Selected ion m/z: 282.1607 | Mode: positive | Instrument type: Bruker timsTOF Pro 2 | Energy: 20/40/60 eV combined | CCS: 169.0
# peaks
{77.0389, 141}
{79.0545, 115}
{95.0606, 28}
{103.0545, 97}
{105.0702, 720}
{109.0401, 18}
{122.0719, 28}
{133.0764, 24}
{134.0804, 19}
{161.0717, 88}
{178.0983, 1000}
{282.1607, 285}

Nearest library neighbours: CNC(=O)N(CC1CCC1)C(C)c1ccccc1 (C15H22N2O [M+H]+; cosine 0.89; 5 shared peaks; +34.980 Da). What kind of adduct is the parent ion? [M+H]+. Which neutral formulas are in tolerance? C17H19N3O (+2.2 ppm), C7H17F2N9O (+3.6 ppm), C9H23N5O3S (+4.5 ppm); 15 CHNOPSFCl formulas within 10 ppm. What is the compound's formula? C17H19N3O. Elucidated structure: CC(Nc1ccc(N2CCCC2=O)cn1)c1ccccc1.
